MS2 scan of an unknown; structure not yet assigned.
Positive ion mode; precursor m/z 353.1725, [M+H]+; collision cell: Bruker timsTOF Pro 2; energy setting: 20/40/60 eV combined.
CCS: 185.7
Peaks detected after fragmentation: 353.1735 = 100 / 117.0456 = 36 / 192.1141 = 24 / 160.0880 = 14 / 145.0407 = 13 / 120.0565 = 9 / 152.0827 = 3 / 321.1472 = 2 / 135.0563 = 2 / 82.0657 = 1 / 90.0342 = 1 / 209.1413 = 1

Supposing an [M+H]+ ion, M works out to 353.1725 - 1.0073 = 352.1652 Da.
Of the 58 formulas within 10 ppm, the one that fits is C18H20N6O2 (+1.3 ppm, RDBE 12).
Explained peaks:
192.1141 C10H14N3O+, loss of C8H7N3O
160.0880 C9H10N3+, loss of C9H11N3O2
152.0827 C7H10N3O+, loss of C11H11N3O
145.0407 C8H5N2O+, loss of C10H16N4O
120.0565 C6H6N3+, loss of C12H15N3O2
117.0456 C7H5N2+, loss of C11H16N4O2
Fragmentation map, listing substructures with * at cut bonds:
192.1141 *CC1CC(OC)CN1c1ccncn1
160.0880 *CC1CC(*)CN1c1ccncn1
152.0827 *C(CN(*)c1ccncn1)OC
145.0407 *C(=O)c1ccc2cc[nH]c2n1
Structure: COC1CC(CNC(=O)c2ccc3cc[nH]c3n2)N(c2ccncn2)C1 (C18H20N6O2).
